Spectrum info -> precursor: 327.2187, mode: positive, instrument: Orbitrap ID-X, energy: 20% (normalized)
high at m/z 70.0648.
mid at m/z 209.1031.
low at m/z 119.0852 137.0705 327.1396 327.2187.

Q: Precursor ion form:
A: [M+H]+
Q: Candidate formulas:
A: C16H27FN4O2 (-1.2 ppm), C19H26N4O (+2.3 ppm), C15H31FO6 (+2.9 ppm), C19H34S2 (+3.8 ppm); 11 CHNOPSFCl formulas within 5 ppm
Q: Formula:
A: C19H26N4O
Q: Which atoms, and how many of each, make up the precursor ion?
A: C19H27N4O+
Q: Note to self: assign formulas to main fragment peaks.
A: 70.0648 C4H8N+
Q: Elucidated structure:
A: n1cc(C2CCCN2C(=O)NC(CC)Cc2ccccc2)cn1C
